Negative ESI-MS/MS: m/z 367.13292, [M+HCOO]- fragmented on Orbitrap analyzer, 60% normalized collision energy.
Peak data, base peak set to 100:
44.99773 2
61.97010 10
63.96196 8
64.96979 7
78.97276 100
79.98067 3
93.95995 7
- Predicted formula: C16H22N2O3S
- Assigned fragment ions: 78.97276 HNO2S-; 63.96196 O2S-; 61.97010 NOS-
- Which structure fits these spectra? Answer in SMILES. NS(=O)(=O)Cc1cccc(C(=O)NC2CC23CCCCC3)c1
